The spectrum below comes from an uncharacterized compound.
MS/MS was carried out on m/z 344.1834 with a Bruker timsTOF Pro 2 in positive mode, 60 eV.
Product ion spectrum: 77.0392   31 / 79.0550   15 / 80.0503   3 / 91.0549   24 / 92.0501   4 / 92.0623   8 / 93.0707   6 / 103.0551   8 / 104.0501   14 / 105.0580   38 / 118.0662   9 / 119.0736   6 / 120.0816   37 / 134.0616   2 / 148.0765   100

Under [M+H]+, neutral M equals 344.1834 - 1.0073 = 343.1761 Da.
41 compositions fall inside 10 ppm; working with C16H21N7O2 (+1.3 ppm; RDBE 10).
Formulas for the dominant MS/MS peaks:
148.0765 C9H10NO+, loss of C7H12N6O
120.0816 C8H10N+, loss of C8H12N6O2
105.0580 C7H7N+, loss of C9H15N6O2
91.0549 C7H7+, loss of C9H15N7O2
77.0392 C6H5+, loss of C10H17N7O2; phenyl
Taken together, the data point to CN(C)c1ccc(C(=O)N2CCN(C(=O)Cn3cnnn3)CC2)cc1 (C16H21N7O2).
